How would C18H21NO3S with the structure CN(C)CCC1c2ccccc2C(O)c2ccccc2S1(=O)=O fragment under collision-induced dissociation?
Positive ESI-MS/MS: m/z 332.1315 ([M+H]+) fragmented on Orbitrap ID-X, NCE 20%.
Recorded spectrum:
58.0650;8 178.0781;3 179.0856;4 205.1014;29 250.1591;7 271.0791;13 287.0739;2 314.1213;37 332.1317;100
